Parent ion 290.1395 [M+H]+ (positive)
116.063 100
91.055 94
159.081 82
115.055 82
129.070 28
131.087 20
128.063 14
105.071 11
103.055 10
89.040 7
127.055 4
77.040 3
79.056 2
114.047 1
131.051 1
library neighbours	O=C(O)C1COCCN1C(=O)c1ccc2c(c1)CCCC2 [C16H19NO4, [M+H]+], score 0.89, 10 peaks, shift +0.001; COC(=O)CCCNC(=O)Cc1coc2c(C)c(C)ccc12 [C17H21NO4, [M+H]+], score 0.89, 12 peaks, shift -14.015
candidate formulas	C11H22F3NO2S (-0.4 ppm), C9H16F5N5 (-1.3 ppm), C16H19NO4 (+2.8 ppm), C14H16FN5O (-5.8 ppm), C13H23NO4S (-8.8 ppm); 23 CHNOPSFCl formulas within 10 ppm
formula	C16H19NO4
rdbe	8
smiles	c12cc(C)c(C)cc1c(CC(=O)NC(C)C(=O)OC)co2
instrument	Bruker timsTOF Pro 2
collision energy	60 eV
ccs	168.0
